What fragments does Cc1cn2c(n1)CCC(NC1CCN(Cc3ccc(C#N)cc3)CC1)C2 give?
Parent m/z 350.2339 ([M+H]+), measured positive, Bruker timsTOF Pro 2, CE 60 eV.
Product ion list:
89.0389:120 C7H5+
95.0604:27 C5H7N2+
97.0762:28 C5H9N2+
109.0768:88 C6H9N2+
116.0500:999 C8H6N+
120.0686:24 C7H8N2+
133.0768:28 C8H9N2+
135.0920:100 C8H11N2+
199.1231:36 C13H15N2+
